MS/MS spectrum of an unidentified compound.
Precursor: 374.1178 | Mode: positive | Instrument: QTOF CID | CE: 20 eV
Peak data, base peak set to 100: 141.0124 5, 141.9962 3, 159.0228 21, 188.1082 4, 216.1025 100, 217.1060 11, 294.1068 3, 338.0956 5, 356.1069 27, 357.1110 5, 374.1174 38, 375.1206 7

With [M+H]+ as the ion type, we get M = 374.1178 - 1.0073 = 373.1105.
Accurate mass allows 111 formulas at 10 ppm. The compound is C18H19N3O4S (+2.4 ppm, 11 rings plus double bonds).
Main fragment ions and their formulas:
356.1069 C18H18N3O3S+, loss of water (H2O)
338.0956 C18H16N3O2S+, loss of two waters (H4O2)
216.1025 C13H14NO2+, loss of C5H6N2O2S
188.1082 C12H14NO+, loss of C6H6N2O3S
141.0124 C5H5N2OS+, loss of C13H15NO3
Hence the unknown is Cc1ccc(N2CCC(C(=O)NCc3nc(C(=O)O)cs3)C2=O)cc1C, corresponding to C18H19N3O4S.
